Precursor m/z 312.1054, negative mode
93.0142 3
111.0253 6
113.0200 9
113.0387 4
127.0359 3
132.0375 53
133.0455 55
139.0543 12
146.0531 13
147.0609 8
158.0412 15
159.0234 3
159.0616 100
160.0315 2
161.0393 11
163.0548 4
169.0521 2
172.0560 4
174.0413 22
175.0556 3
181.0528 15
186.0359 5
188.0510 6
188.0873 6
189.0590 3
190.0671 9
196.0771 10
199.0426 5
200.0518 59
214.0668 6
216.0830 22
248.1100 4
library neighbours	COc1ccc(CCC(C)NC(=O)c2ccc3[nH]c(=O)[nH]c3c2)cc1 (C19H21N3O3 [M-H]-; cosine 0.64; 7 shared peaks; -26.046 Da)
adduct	[M-H]-
neutral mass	313.1126
formula	C15H17F2NO4
precursor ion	C15H16F2NO4-
fragments	200.0518 C12H7FNO-, 133.0455 C9H6F-, 132.0375 C9H5F-
smiles	C1(C(=O)N(CCOC)CC(=O)O)CC1c1c(F)cccc1F
instrument	Bruker timsTOF Pro 2
collision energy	40 eV
ccs	175.2
